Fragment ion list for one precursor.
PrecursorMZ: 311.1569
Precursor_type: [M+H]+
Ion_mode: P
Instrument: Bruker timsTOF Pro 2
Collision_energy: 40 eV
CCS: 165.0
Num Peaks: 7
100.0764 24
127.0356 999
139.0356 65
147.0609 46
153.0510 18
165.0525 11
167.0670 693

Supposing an [M+H]+ ion, M works out to 311.1569 - 1.0073 = 310.1496 Da.
Mass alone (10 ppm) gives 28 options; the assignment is C16H20F2N2O2, error +1.1 ppm, RDBE 7.
Peak-by-peak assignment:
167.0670 C10H9F2+, loss of C6H12N2O2
147.0609 C10H8F+, loss of C6H13FN2O2
139.0356 C8H5F2+, loss of C8H16N2O2
127.0356 C7H5F2+, loss of C9H16N2O2
Substructures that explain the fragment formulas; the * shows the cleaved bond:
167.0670 *C1(c2c(F)cccc2F)CCC1
The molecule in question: 1-{4-[1-(2,6-difluorophenyl)cyclobutanecarbonyl]morpholin-2-yl}methanamine (C16H20F2N2O2), SMILES NCC1CN(C(=O)C2(c3c(F)cccc3F)CCC2)CCO1.
